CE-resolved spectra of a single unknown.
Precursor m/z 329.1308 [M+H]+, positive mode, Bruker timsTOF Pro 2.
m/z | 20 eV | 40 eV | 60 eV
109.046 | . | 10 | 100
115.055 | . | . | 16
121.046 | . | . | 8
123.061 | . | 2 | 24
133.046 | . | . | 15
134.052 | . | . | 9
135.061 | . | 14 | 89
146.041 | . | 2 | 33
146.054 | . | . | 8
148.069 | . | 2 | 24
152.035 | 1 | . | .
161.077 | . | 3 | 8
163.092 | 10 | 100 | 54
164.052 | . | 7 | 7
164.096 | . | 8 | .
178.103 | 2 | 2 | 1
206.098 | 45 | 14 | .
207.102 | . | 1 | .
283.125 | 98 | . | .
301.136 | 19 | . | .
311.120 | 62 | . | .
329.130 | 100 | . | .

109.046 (C7H6F+) becomes the base peak at high energy, while 329.130 (C18H18FN2O3+) holds that role at low energy.
FRAGMENTS: 311.120 C18H16FN2O2+; 301.136 C17H18FN2O2+; 283.125 C17H16FN2O+; 206.098 C12H13FNO+; 163.092 C11H12F+; 148.069 C10H9F+; 146.041 C9H5FN+; 135.061 C9H8F+
FORMULA: C18H17FN2O3
SMILES: c1cc(C(=O)N2CC(c3ccc(F)cc3)CC2C)cnc1C(=O)O
